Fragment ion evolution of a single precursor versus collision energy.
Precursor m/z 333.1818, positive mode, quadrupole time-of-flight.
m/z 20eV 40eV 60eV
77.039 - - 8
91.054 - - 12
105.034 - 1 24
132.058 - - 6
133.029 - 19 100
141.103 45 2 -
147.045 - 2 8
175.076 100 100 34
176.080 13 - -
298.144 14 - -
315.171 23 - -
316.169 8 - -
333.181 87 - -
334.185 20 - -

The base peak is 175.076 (C11H11O2+) when the collision energy is low and 133.029 (C8H5O2+) when it is high.
Adduct	[M+H]+
Fragments	315.171 C18H23N2O3+, 298.144 C18H20NO3+, 175.076 C11H11O2+, 141.103 C7H13N2O+, 133.029 C8H5O2+, 105.034 C7H5O+, 91.054 C7H7+
Formula	C18H24N2O4
Name	2-[1-(3,3-dimethyl-2,3-dihydro-1-benzofuran-7-carbonyl)-3-hydroxypiperidin-3-yl]acetamide
Smiles	CC1(C)COc2c(C(=O)N3CCCC(O)(CC(N)=O)C3)cccc21
